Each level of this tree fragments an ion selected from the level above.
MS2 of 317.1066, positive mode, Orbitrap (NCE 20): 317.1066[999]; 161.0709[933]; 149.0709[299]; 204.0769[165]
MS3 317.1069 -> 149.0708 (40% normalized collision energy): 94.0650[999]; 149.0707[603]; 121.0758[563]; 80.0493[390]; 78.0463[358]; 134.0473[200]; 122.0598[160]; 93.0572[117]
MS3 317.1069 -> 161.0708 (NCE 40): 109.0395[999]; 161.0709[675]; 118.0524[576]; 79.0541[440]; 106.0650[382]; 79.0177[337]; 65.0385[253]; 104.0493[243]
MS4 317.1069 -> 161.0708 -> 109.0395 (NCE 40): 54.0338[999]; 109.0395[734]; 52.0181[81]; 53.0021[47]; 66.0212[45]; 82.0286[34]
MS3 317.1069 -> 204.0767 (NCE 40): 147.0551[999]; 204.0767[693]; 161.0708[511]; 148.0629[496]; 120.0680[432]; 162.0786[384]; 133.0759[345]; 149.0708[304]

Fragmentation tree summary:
C15H17N4O2S+ -(C7H8N2OS)-> C8H9N2O+
C15H17N4O2S+ -(C6H8N2OS)-> C9H9N2O+ -(C4H4)-> C5H5N2O+
C15H17N4O2S+ -(C5H7NS)-> C10H10N3O2+
Adduct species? [M+H]+. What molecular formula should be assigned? C15H16N4O2S. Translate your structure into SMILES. Cn1nccc1-c1ccc(CNC(=O)NCc2cccs2)o1.
